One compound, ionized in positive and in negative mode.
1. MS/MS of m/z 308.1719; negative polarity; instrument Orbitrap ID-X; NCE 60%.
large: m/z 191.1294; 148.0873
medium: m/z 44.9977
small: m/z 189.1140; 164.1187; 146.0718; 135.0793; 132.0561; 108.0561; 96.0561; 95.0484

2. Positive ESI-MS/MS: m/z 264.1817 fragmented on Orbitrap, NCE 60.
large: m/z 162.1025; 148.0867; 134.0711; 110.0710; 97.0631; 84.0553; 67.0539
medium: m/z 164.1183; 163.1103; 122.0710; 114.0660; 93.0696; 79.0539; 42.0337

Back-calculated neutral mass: 263.1737 from 308.1719 as [M+HCOO]-; 263.1744 from 264.1817 as [M+H]+.
1. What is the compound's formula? C13H21N5O
2. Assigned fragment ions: from the [M+HCOO]- precursor, 191.1294 C10H15N4-; 189.1140 C10H13N4-; 148.0873 C8H10N3-; 146.0718 C8H8N3-
3. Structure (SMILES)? CCNC(=O)N1CC(c2n[nH]c(C)n2)C(C2CC2)C1
